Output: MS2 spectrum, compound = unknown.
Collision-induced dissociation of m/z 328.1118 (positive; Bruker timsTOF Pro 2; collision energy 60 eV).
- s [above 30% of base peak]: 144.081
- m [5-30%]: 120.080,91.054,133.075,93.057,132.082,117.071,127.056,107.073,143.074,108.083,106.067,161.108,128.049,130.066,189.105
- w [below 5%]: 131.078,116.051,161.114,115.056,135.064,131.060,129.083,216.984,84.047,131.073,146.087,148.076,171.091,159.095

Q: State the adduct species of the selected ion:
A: [M+H]+
Q: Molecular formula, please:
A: C17H17N3O2S
Q: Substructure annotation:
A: amide, lactam, thioether, benzene ring, pyridine
Q: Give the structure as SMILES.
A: c1(SCc2cccc(NC(=O)C3CCC(=O)N3)c2)ccccn1
